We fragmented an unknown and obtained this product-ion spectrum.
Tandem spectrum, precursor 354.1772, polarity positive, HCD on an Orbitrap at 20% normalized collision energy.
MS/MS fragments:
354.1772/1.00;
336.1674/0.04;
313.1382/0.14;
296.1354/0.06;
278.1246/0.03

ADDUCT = [M+H]+
FORMULA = C15H23N5O5
SMILES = C=CCOCC(O)Cn1c(NCC(C)O)nc2c1c(=O)[nH]c(=O)n2C
